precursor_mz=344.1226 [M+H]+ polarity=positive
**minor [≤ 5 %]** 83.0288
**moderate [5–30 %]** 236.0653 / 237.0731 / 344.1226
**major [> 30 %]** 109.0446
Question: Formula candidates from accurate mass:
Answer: C10H19F6N3OS (+0.1 ppm), C18H18FN3OS (-0.4 ppm), C17H20ClF2NO2 (+0.8 ppm); 35 CHNOPSFCl formulas within 5 ppm
Question: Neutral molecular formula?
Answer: C18H18FN3OS
Question: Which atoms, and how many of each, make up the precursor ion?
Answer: C18H19FN3OS+
Question: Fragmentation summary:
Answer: 236.0653 C11H11FN3S+, 109.0446 C7H6F+
Question: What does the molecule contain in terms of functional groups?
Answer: thioether; benzene ring; aryl fluoride
Question: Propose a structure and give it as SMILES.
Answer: Cc1ccccc1OCc1nnc(SCc2ccc(F)cc2)n1C
Question: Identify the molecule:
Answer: 3-[(4-fluorobenzyl)sulfanyl]-4-methyl-5-[(2-methylphenoxy)methyl]-4H-1,2,4-triazole
Question: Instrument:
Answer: Orbitrap ID-X
Question: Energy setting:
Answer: NCE 20/30/60 merged
